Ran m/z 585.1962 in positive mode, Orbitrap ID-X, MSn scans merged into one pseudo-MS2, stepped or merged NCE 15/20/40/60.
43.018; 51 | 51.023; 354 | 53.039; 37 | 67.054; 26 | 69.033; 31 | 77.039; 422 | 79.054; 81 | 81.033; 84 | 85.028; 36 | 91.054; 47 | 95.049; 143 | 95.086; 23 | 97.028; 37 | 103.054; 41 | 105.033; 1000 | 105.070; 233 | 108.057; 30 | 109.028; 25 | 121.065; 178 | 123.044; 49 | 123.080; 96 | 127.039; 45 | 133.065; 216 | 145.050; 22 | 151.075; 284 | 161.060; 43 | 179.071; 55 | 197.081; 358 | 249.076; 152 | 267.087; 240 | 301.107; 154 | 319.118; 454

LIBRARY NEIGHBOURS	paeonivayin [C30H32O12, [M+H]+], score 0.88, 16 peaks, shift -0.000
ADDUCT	[M+H]+
NEUTRAL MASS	584.1894
CANDIDATE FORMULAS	C30H32O12 (-0.8 ppm), C17H30F6N10O2S2 (-1.6 ppm), C23H29FN6O11 (+1.9 ppm), C17H37Cl2F2N10O2PS (-2.6 ppm), C25H39Cl2F5O3S (-4.8 ppm); 370 CHNOPSFCl formulas within 5 ppm
FORMULA	C30H32O12
DIAGNOSTIC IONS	105.033 = benzoyl, 77.039 = phenyl
CLASS	Lipids and lipid-like molecules > Prenol lipids > Terpene glycosides
SMILES	c1cccc(C(=O)OCC2OC(OC34CC5C6(O)CC3(C)OC(O6)C54COC(=O)c3ccccc3)C(O)C(O)C2O)c1
NAME	Benzoylpaeoniflorin
MAIN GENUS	Paeonia
